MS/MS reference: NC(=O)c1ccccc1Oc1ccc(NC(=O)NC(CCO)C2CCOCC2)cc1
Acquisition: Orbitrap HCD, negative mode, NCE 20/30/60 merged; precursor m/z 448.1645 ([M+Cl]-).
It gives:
#m/z	Rel. Int.
41.9981	13
93.0340	14
107.0370	5
120.0450	7
133.0402	3
139.0758	30
140.0710	10
184.0972	100
209.0714	4
227.0819	80
412.1877	26
448.1641	34
